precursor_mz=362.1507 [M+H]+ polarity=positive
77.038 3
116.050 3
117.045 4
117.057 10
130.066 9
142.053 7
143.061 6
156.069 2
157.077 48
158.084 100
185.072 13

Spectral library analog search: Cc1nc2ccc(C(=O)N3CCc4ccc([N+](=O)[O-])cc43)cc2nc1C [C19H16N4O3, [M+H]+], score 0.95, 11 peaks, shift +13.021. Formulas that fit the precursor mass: C21H19N3O3 (+2.2 ppm), C11H26ClFN5O3P (-3.2 ppm), C19H18F3N3O (+8.9 ppm); 81 CHNOPSFCl formulas within 10 ppm. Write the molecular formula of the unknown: C21H19N3O3. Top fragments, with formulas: 185.072 C11H9N2O+; 158.084 C10H10N2+; 157.077 C10H9N2+. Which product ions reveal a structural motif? 77.038 = phenyl. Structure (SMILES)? COC(=O)c1ccc2c(c1)CCN2C(=O)c1ccc2nc(C)c(C)nc2c1. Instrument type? Bruker timsTOF Pro 2. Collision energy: 60 eV. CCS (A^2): 197.0.
